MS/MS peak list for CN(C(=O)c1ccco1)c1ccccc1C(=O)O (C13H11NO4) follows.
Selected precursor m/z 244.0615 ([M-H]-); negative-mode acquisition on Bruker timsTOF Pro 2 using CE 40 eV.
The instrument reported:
mz[158.061]=100 "C10H8NO-"
mz[182.061]=41 "C12H8NO-"
mz[157.054]=27 "C10H7NO-"
mz[184.041]=24 "C11H6NO2-"
mz[181.053]=20 "C12H7NO-"
mz[115.042]=13 "C8H5N-"
mz[154.066]=11 "C11H8N-"
mz[106.067]=7 "C7H8N-"
CCS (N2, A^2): 153.4
